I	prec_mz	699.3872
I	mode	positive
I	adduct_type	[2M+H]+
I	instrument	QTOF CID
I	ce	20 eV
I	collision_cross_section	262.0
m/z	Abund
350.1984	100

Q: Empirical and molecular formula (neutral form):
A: C20H23N5O
Q: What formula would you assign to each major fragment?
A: 350.1984 C20H24N5O+
